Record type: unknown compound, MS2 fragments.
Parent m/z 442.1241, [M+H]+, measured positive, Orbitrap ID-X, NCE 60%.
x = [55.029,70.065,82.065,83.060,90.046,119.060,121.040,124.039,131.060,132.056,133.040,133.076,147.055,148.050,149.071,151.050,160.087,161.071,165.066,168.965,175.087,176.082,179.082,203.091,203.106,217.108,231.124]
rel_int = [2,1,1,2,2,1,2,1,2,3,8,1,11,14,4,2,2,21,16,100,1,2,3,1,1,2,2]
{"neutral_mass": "441.1164", "precursor_ion": "C21H25BrN5O+", "formula": "C21H24BrN5O", "smiles": "Brc1ccc(CN2CCCN(c3ncccc3-c3nc(CC)no3)CC2)cc1", "name": "1-[(4-BROMOPHENYL)METHYL]-4-[3-(3-ETHYL-1,2,4-OXADIAZOL-5-YL)PYRIDIN-2-YL]-1,4-DIAZEPANE"}
